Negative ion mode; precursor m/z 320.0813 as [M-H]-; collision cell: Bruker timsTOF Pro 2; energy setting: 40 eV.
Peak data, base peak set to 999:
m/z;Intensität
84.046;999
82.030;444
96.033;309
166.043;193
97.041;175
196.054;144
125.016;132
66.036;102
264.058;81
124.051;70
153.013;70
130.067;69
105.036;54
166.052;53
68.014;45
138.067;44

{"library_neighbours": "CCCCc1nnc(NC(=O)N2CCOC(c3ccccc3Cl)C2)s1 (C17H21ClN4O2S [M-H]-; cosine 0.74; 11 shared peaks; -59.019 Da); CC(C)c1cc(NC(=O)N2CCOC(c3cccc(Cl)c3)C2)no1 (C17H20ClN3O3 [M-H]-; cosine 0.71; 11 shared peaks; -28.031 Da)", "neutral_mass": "321.0880", "candidate_formulas": "C15H16ClN3O3 (+1.7 ppm), C12H20Cl2F3NO (+3.7 ppm), C9H14F2N7O2P (-9.0 ppm); 67 CHNOPSFCl formulas within 10 ppm", "formula": "C15H16ClN3O3", "precursor_ion": "C15H15ClN3O3-", "fragments": "196.054 C10H11ClNO-, 166.043 C9H9ClN-, 125.016 C7H6Cl-, 124.051 C5H6N3O-, 97.041 C4H5N2O-, 84.046 C4H6NO-, 82.030 C4H4NO-, 66.036 C4H4N-", "smiles": "Cc1cc(NC(=O)N2CCOC(c3ccccc3Cl)C2)no1"}
